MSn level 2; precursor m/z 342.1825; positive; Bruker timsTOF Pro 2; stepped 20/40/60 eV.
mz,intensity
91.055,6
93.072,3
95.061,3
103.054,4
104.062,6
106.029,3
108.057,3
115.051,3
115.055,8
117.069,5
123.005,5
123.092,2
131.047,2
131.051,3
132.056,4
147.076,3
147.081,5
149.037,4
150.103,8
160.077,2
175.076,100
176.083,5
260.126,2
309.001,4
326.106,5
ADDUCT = [M+H]+
FORMULA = C19H23N3O3
SMILES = COc1ccc(C(=O)NC2CCOC2c2cnn(C)c2)cc1C1CC1
